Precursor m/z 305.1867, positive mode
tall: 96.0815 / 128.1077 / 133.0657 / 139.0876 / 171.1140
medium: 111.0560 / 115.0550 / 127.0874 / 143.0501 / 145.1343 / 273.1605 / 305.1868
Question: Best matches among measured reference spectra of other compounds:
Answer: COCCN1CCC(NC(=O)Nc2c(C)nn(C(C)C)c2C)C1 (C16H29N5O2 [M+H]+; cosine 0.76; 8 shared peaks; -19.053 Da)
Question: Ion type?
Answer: [M+H]+
Question: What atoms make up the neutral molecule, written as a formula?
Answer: C17H24N2O3
Question: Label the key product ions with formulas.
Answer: 139.0876 C7H11N2O+, 128.1077 C7H14NO+, 96.0815 C6H10N+
Question: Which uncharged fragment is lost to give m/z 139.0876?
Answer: C10H14O2
Question: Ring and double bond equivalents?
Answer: 7
Question: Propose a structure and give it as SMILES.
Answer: COCCN1CCC(NC(=O)C2(O)Cc3ccccc3C2)C1
Question: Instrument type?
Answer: Bruker timsTOF Pro 2
Question: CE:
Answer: 40 eV
Question: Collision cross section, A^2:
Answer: 175.7
